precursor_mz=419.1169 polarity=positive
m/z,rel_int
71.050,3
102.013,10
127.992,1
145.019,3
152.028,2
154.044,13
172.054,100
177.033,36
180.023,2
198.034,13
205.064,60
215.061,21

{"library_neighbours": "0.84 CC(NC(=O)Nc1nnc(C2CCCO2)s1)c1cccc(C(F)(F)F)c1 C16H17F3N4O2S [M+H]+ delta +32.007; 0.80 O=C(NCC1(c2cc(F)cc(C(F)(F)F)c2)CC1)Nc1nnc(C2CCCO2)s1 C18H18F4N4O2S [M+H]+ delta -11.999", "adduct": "[M+H]+", "formula": "C17H18F4N4O2S", "precursor_ion": "C17H19F4N4O2S+", "fragments": "205.064 C10H9F4+, 172.054 C6H10N3OS+, 102.013 C2H4N3S+, 71.050 C4H7O+", "rdbe": "9", "groups": "urea, benzene ring, trifluoromethyl, aryl fluoride", "smiles": "c1cc(C(C)(C)NC(=O)Nc2nnc(C3CCCO3)s2)cc(C(F)(F)F)c1F", "name": "1-{2-[4-fluoro-3-(trifluoromethyl)phenyl]propan-2-yl}-3-[5-(oxolan-2-yl)-1,3,4-thiadiazol-2-yl]urea", "instrument": "Bruker timsTOF Pro 2", "collision_energy": "40 eV", "ccs": "191.5"}
